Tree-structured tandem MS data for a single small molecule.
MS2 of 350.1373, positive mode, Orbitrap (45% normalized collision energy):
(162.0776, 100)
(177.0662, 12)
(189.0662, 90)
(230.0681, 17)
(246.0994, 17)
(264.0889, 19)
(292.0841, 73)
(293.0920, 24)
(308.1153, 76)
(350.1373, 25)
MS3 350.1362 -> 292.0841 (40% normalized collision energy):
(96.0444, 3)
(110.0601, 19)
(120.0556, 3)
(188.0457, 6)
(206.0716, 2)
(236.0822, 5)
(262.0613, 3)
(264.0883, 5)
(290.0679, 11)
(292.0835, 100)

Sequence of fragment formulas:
C17H16N7O2+ -(C2H6N2)-> C15H10N5O2+
Precursor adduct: [M+H]+
Suggest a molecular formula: C17H15N7O2
Any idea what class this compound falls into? Organoheterocyclic compounds > Diazanaphthalenes > Benzodiazines
Deduced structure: COc1cc2ncnc(-n3nc(-c4ccccn4)nc3N)c2cc1OC
